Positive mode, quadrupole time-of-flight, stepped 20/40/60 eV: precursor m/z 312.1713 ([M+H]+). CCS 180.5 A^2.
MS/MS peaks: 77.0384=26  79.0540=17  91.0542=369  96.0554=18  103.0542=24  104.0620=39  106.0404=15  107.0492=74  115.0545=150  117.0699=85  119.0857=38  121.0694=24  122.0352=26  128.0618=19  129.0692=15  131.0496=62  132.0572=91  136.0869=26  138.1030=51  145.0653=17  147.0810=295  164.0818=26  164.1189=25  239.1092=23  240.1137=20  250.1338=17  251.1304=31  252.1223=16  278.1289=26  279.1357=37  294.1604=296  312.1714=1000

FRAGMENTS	294.1604 C18H20N3O+, 147.0810 C10H11O+, 132.0572 C7H6N3+, 115.0545 C9H7+, 91.0542 C7H7+
FORMULA	C18H21N3O2
GROUPS	amide; methoxy; benzene ring; pyrazole
SMILES	COc1cccc(C2(C(=O)Nc3cc4n(n3)CCCC4)CC2)c1
NAME	1-(3-methoxyphenyl)-N-{4H,5H,6H,7H-pyrazolo[1,5-a]pyridin-2-yl}cyclopropane-1-carboxamide
